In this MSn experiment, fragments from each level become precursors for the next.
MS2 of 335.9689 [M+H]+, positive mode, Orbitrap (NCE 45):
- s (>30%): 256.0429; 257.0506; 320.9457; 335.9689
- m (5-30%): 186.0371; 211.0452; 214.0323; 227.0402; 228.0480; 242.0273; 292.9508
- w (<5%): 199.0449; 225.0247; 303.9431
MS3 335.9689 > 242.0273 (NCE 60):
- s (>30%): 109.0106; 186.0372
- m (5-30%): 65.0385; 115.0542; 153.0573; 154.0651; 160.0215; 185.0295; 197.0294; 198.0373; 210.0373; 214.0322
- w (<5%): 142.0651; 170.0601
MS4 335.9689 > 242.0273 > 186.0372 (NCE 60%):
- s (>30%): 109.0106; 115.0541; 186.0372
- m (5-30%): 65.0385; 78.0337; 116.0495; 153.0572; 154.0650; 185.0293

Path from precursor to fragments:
C14H11BrNO2S+ -(CH3Br)-> C13H8NO2S+ -(C2O2)-> C11H8NS+
Which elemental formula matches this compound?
C14H10BrNO2S
Connectivity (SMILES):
COc1cc(-c2nc3ccccc3s2)cc(Br)c1O
Name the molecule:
4-(1,3-benzothiazol-2-yl)-2-bromo-6-methoxyphenol
